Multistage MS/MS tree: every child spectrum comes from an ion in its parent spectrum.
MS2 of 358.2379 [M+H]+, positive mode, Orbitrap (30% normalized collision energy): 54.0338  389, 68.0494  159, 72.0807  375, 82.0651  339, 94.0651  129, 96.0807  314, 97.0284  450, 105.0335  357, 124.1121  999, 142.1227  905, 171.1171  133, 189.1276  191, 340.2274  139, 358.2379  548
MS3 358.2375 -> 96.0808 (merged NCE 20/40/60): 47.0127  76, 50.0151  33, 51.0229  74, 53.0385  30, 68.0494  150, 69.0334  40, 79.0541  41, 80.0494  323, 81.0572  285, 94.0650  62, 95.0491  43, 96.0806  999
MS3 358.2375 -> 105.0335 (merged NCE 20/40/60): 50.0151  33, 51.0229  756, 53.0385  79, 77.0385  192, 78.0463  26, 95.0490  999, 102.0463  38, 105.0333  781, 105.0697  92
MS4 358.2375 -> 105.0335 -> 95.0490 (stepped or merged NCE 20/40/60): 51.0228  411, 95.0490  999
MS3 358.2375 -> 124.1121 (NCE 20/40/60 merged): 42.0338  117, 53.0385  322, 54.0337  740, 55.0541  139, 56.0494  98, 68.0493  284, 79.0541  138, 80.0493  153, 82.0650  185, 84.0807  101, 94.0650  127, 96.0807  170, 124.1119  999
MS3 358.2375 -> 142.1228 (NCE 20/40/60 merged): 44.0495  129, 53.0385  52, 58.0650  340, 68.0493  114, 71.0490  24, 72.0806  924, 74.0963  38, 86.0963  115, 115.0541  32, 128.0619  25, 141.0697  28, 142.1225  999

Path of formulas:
C22H32NO3+ -(C16H22O3)-> C6H10N+
C22H32NO3+ -(C15H27NO2)-> C7H5O+
C22H32NO3+ -(C14H18O3)-> C8H14N+
C22H32NO3+ -(C14H16O2)-> C8H16NO+
Q: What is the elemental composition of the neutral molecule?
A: C22H31NO3
Q: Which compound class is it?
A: Benzenoids / Benzene and substituted derivatives
Q: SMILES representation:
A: c1cccc(C(O)(C(=O)OCC#CCN(CC)CC)C2CCCCC2)c1
Q: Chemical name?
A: oxybutynin
